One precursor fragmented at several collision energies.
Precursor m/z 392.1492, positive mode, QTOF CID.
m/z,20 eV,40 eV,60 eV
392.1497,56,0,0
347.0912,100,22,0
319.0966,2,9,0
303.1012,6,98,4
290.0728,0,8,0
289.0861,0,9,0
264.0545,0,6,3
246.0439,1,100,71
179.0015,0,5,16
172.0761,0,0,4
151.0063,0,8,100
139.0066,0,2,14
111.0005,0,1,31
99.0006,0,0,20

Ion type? [M+H]+. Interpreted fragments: 347.0912 C16H16ClN4O3+; 303.1012 C15H16ClN4O+; 246.0439 C12H9ClN3O+; 111.0005 C6H4Cl+. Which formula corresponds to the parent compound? C18H22ClN5O3. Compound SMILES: CN(C)CCN(CC(=O)O)C(=O)c1nc(C2CC2)n(-c2ccccc2Cl)n1.
